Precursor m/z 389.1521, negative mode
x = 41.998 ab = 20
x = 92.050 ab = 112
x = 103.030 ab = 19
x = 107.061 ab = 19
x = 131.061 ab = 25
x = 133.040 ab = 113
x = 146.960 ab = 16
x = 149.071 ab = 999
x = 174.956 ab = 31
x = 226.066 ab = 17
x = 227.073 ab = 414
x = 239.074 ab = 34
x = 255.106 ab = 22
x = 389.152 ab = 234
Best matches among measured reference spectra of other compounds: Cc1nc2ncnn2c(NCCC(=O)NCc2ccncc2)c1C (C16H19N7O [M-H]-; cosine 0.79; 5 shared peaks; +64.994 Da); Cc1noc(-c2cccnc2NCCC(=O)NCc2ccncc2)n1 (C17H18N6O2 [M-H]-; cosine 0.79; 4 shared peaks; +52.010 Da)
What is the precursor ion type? [M-H]-
Formula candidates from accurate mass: C11H25F2N6O5P (+0.4 ppm), C21H19FN6O (-2.7 ppm), C17H30ClF3O2S (-3.4 ppm); 57 CHNOPSFCl formulas within 5 ppm
What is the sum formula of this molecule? C21H19FN6O
State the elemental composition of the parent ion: C21H18FN6O-
Label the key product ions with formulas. 239.074 C13H8FN4-, 227.073 C12H8FN4-, 149.071 C8H9N2O-, 133.040 C7H5N2O-, 92.050 C6H6N-
RDBE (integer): 15
Give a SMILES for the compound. O=C(CCNc1c(-c2ccc(F)cc2)nc2cnccn12)NCc1ccccn1
So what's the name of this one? 3-{[2-(4-FLUOROPHENYL)IMIDAZO[1,2-A]PYRAZIN-3-YL]AMINO}-N-[(PYRIDIN-2-YL)METHYL]PROPANAMIDE
MS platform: Orbitrap ID-X
Energy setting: NCE 20/30/60 merged
